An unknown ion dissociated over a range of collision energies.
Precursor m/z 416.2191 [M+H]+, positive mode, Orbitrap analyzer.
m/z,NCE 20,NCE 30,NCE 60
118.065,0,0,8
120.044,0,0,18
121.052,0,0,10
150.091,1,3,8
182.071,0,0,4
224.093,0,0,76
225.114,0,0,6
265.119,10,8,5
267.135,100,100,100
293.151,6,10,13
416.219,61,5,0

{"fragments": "293.151 C16H17N6+, 267.135 C14H15N6+, 224.093 C12H10N5+, 120.044 C7H6NO+", "formula": "C23H25N7O", "smiles": "COc1ccccc1N1CCN(c2nc(Nc3ccccc3)c3cnn(C)c3n2)CC1", "name": "6-[4-(2-methoxyphenyl)piperazin-1-yl]-1-methyl-N-phenyl-1H-pyrazolo[3,4-d]pyrimidin-4-amine"}
